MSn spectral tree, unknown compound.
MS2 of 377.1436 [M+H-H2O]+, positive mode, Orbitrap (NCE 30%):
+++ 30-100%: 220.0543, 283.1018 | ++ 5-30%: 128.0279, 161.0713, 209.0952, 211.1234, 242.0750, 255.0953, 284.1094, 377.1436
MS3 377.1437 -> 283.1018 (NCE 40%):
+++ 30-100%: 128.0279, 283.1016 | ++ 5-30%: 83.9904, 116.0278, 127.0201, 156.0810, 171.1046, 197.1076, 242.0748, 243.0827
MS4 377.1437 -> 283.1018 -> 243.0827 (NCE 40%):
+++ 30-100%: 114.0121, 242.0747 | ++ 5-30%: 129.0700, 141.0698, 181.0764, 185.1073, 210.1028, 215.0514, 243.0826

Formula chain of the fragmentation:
C21H21N4OS+ -(C6H6O)-> C15H15N4S+ -(C2H2N)-> C13H13N3S+
FORMULA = C21H22N4O2S
SMILES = Nn1c(COc2ccccc2)nnc1SCC(=O)c1ccc2c(c1)CCCC2
